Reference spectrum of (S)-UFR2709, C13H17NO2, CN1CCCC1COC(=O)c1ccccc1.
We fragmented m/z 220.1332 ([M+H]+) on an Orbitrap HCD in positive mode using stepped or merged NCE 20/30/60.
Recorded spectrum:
[220.134, 21%]
[105.033, 17%]
[98.096, 100%]
[95.049, 11%]
[70.065, 30%]
[56.049, 4%]
[55.054, 5%]
[42.034, 6%]
